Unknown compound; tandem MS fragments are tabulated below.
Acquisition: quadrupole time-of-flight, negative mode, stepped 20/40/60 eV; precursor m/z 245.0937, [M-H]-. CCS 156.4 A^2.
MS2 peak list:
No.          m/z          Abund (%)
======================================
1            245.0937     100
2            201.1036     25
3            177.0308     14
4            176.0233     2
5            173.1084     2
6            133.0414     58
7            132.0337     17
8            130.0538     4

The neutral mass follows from [M-H]- as 245.0937 + 1.0073 = 246.1010 Da.
There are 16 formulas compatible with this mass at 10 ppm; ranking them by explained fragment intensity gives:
C13H14N2O3 +2.2 ppm, 100%
C7H15N6O2P +6.4 ppm, 97%
C9H18F3O2P +5.4 ppm, 95%
C11H19O4P -4.5 ppm, 84%
Evidence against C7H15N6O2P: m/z 173.1084 is matched only by C11H13N2- from C13H14N2O3.
Final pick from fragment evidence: C13H14N2O3, at +2.2 ppm, RDBE 8.
Annotated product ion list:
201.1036 C12H13N2O-, loss of carbon dioxide (CO2)
177.0308 C8H5N2O3-, loss of C5H8
133.0414 C7H5N2O-, loss of C6H8O2
132.0337 C7H4N2O-, loss of C6H9O2
130.0538 C8H6N2-, loss of C5H7O3
Cleavage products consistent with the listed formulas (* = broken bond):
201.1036 *c1ccc2c(c1)[nH]c(=O)n2C1CCCC1
177.0308 *n1c(=O)[nH]c2cc(C(=O)O)ccc21
133.0414 *c1ccc2c(c1)[nH]c(=O)n2*
132.0337 *c1ccc2c(c1)[nH]c(=O)n2*
Correct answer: O=C(O)c1ccc2c(c1)[nH]c(=O)n2C1CCCC1 with formula C13H14N2O3
